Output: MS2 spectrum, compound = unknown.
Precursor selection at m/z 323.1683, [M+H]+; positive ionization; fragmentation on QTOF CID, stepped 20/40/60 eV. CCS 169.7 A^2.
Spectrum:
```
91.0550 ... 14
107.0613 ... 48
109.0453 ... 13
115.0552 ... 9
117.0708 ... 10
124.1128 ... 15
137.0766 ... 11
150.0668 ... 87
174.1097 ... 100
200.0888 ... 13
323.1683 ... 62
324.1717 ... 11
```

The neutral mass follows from [M+H]+ as 323.1683 - 1.0073 = 322.1610 Da.
Entry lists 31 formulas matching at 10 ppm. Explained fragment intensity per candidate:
C11H18N10O2 -1.2 ppm, 89%
C16H20F2N4O +1.6 ppm, 97%
C9H17F3N10 +6.4 ppm, 94%
Explained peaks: C16H20F2N4O ties C9H17F3N10. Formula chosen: C16H20F2N4O (+1.6 ppm, RDBE 8).
Major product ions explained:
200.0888 C10H12F2NO+, loss of C6H9N3
174.1097 C9H14F2N+, loss of C7H7N3O
150.0668 C7H8N3O+, loss of C9H13F2N
124.1128 C8H14N+, loss of C8H7F2N3O
109.0453 C7H6F+, loss of C9H15FN4O
The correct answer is 3',3'-difluoro-N-[2-(pyrazin-2-yl)ethyl]-8-azaspiro[bicyclo[3.2.1]octane-3,1'-cyclopropane]-8-carboxamide, C16H20F2N4O, SMILES O=C(NCCc1cnccn1)N1C2CCC1CC1(C2)CC1(F)F.
